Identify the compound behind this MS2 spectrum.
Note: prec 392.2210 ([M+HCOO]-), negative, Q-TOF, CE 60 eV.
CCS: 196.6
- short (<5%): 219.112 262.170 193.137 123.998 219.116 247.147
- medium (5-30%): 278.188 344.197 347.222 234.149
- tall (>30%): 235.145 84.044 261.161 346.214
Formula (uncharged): C19H29N3O3
Write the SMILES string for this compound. CC(=O)NC12CC3CC(C1)CC(C(=O)NCCNC(=O)C1CC1)(C3)C2
